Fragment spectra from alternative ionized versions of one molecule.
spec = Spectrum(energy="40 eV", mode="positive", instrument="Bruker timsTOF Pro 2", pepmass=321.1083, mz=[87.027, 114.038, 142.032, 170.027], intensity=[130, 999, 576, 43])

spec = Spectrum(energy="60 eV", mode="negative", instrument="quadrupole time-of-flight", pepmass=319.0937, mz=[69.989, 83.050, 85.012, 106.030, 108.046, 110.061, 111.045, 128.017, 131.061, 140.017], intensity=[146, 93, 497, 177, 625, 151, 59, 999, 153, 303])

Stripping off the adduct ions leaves 320.1010 from 321.1083 as [M+H]+, 320.1010 from 319.0937 as [M-H]-.
Formula: C13H18F2N2O3S
Fragments: from the [M-H]- precursor, 140.017 C6H6NOS-, 128.017 C5H6NOS-, 110.061 C6H8NO-, 108.046 C6H6NO-, 83.050 C5H7O-
Smiles: Cc1sc(=O)n(CC(=O)NC2CCCC(F)(F)C2O)c1C
